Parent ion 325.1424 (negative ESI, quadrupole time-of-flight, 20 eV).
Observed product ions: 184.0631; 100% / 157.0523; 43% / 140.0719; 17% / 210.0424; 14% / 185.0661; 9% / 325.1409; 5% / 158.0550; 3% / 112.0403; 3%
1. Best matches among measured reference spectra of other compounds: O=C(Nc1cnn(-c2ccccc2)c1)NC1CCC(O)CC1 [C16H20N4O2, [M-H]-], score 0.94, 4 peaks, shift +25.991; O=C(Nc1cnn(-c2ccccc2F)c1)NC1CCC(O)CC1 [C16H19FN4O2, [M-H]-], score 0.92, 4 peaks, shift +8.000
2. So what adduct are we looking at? [M-H]-
3. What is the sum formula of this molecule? C16H18N6O2
4. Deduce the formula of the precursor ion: C16H17N6O2-
5. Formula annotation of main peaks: 184.0631 C9H6N5-; 157.0523 C8H5N4-; 140.0719 C7H10NO2-
6. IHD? 11
7. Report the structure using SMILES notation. N#Cc1cccnc1-n1cc(NC(=O)NCCC2(O)CCC2)cn1
